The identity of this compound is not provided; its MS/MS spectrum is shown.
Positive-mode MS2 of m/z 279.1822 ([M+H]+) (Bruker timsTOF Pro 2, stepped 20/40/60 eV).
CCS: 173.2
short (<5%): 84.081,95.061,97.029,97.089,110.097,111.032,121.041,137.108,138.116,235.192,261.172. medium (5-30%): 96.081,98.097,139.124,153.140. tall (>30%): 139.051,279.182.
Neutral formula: C14H22N4O2. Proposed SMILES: Cn1nc(C(=O)O)cc1CN1CCN2CCCCC2C1.
